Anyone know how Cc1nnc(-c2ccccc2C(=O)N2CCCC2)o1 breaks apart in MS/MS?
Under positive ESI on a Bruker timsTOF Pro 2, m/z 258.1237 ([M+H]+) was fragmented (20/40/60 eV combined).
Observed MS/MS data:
77.0399,2% "C6H5+"; 90.0350,23% "C6H4N+"; 102.0347,3% "C7H4N+"; 105.0344,12% "C7H5O+"; 130.0301,12% "C8H4NO+"; 146.0247,6%; 160.0402,4%; 187.0516,100% "C10H7N2O2+"; 258.1246,5% "C14H16N3O2+"
CCS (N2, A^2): 156.0
